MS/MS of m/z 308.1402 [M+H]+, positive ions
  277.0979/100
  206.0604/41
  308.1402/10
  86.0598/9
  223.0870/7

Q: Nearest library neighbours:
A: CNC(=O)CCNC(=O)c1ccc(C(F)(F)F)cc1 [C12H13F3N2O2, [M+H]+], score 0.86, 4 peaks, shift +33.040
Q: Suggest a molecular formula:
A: C18H17N3O2
Q: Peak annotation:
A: 277.0979 C17H13N2O2+; 206.0604 C14H8NO+; 86.0598 C4H8NO+
Q: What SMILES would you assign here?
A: CNC(=O)CCNC(=O)c1ccccc1-c1ccccc1C#N
Q: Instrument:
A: Orbitrap ID-X
Q: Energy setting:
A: 15% (normalized)
